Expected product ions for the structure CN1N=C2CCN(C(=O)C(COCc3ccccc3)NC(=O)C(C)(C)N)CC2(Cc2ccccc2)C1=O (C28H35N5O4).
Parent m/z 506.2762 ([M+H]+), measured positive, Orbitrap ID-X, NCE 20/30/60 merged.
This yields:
Intense, >30%: 58.0649, 91.0540, 244.1446 | Moderate, 5-30%: 137.0708, 153.0896, 190.1226, 215.1182, 235.1442, 263.1391 | Faint, <5%: 100.0755, 111.0550, 117.0696, 127.0862, 148.1118, 201.1021, 506.2785
